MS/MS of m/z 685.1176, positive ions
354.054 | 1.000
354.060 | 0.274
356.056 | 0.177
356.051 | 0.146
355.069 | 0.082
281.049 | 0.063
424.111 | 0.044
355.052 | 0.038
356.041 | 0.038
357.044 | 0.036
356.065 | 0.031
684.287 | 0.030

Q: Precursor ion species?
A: [2M+Na]+
Q: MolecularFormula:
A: C14H18ClNO4S
Q: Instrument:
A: Bruker timsTOF Pro 2
Q: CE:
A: 40 eV
Q: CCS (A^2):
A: 253.6
